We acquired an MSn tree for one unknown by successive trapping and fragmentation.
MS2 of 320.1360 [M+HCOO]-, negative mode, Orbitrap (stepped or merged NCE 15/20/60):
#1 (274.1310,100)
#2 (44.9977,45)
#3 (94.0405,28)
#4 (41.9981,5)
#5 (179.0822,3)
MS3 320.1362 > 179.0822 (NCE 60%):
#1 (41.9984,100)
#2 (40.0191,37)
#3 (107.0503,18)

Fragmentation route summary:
C14H18N5O4- -(C5H7N3O2)-> C9H11N2O2-
formula	C13H17N5O2
smiles	Cc1noc(C2CC(O)C(CNc3cnccn3)C2)n1
